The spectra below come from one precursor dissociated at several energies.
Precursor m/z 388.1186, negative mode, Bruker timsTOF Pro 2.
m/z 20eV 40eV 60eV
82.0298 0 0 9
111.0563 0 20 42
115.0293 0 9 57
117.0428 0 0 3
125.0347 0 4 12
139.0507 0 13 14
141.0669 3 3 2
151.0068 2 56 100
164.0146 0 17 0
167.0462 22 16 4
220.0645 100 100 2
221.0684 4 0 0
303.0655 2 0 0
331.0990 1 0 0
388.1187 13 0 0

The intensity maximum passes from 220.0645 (C11H11ClN3-) at low energy to 151.0068 (C7H4ClN2-) at high energy.
1. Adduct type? [M-H]-
2. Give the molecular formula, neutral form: C18H20ClN5O3
3. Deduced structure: CN1C(=O)CCC(NC(=O)N2CCN(c3ccc(C#N)cc3Cl)CC2)C1=O
